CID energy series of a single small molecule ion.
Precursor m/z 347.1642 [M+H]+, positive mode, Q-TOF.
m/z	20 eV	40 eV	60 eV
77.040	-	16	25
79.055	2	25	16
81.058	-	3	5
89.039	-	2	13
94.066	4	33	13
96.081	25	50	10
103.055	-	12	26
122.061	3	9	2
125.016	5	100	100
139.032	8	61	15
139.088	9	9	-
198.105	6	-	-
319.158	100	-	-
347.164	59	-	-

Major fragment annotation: 125.016 C7H6Cl+, 96.081 C6H10N+, 94.066 C6H8N+, 89.039 C7H5+, 79.055 C6H7+, 77.040 C6H5+
Based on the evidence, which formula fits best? C18H23ClN4O
Q: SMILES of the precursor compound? CC(C)(CNC(=O)C1CCc2[nH]nnc2C1)Cc1cccc(Cl)c1
